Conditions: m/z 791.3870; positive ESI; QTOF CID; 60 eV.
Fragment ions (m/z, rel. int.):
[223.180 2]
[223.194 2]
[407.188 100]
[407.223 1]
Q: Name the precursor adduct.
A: [2M+Na]+
Q: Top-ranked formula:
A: C21H28N4OS
Q: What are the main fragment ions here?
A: 407.188 C21H28N4NaOS+
Q: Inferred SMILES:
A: O=C(CC1CCCC1)NC1CCN(Cc2nnc(-c3ccccc3)s2)CC1
